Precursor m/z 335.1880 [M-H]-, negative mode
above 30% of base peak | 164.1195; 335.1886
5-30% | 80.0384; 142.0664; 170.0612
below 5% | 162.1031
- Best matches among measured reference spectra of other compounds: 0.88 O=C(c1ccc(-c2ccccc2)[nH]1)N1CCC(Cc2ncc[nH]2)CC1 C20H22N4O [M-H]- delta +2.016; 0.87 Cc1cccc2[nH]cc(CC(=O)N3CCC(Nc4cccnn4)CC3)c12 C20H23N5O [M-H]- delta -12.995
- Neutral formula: C20H24N4O
- Note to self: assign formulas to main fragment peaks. 170.0612 C11H8NO-, 164.1195 C9H14N3-, 142.0664 C10H8N-
- Elucidated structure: Cc1cccc2c(CC(=O)N3CCC(Cc4ncc[nH]4)CC3)c[nH]c12
- Instrument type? Bruker timsTOF Pro 2
- Energy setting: 20/40/60 eV combined
- CCS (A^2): 174.4
